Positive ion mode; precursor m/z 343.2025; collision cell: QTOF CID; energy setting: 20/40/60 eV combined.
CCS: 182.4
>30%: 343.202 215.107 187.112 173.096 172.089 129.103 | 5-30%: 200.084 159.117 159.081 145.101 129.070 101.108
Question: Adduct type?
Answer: [M+H]+
Question: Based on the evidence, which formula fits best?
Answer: C20H26N2O3
Question: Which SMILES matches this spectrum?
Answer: Cc1cc2c(cc1C)C1(CCO2)CC1C(=O)N1CCCN(C)C(=O)C1
